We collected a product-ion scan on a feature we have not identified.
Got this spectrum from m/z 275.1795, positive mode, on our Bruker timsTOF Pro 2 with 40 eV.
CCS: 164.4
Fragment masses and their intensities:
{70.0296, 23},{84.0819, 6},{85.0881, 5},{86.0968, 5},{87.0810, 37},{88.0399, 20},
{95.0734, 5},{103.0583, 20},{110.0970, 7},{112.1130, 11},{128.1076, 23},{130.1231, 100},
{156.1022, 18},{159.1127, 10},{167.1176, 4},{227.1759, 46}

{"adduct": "[M+H]+", "neutral_losses": "CH4S (methanethiol) to 227.1759", "formula": "C13H26N2O2S", "smiles": "CCC(CSC)NC(=O)N1CCOC(C)(CC)C1"}
